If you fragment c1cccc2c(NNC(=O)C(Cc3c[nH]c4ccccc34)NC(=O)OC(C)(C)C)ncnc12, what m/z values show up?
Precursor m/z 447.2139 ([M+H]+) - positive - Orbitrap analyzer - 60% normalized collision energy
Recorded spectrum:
SMALL (up to 5%): 130.065, 144.056, 144.081, 146.071, 147.055, 216.088
MEDIUM (5 to 30%): 131.060, 132.068, 132.080, 159.092, 170.060, 187.062, 201.077
LARGE (over 30%): 161.082
